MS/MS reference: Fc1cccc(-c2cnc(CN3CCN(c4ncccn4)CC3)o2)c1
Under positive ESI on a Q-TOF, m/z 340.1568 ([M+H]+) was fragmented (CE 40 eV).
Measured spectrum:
{148.088, 100}
{177.114, 76}
{122.072, 53}
{121.046, 41}
{176.052, 14}
{162.091, 12}
{82.066, 7}
{120.056, 5}
{146.072, 5}
{96.057, 5}
{134.072, 4}
{101.040, 3}
Collision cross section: 186.8
